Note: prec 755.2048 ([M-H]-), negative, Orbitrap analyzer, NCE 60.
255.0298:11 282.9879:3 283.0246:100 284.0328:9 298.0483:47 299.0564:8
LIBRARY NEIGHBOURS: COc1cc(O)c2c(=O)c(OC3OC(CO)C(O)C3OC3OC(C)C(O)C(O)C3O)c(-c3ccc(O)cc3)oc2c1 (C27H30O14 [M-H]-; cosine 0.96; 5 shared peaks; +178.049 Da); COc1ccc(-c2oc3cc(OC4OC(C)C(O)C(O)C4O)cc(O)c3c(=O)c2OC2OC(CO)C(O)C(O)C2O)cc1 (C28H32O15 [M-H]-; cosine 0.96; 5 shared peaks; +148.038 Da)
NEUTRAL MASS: 756.2113
FORMULA: C33H40O20
PRECURSOR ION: C33H39O20-
NP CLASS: Shikimates and Phenylpropanoids; Flavonoids; Flavonols
SMILES: COc1cc(O)c2c(=O)c(OC3OC(CO)C(O)C(O)C3OC3OCC(O)(CO)C3O)c(-c3ccc(OC4OC(CO)C(O)C(O)C4O)cc3)oc2c1
NAME: Complanatoside b
REPORTED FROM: Astragalus complanatus
